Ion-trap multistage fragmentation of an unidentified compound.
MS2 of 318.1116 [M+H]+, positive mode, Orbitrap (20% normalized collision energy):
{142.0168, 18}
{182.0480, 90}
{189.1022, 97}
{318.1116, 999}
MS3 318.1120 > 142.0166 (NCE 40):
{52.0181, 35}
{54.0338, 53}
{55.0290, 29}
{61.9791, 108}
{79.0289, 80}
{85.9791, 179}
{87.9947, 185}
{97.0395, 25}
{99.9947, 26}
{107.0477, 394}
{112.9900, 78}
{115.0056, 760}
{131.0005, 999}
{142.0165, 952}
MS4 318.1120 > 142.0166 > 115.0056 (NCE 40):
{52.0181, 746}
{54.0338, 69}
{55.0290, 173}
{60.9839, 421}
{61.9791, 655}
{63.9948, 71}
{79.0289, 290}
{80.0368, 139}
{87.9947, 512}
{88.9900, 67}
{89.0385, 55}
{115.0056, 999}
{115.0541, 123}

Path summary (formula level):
C15H17ClN5O+ -(C10H12N2O)-> C5H5ClN3+ -(CHN)-> C4H4ClN2+
{"formula": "C15H16ClN5O", "name": "2-{[1-(5-chloropyrimidin-2-yl)azetidin-3-yl]methyl}-6-cyclopropyl-2,3-dihydropyridazin-3-one", "smiles": "O=c1ccc(C2CC2)nn1CC1CN(c2ncc(Cl)cn2)C1"}
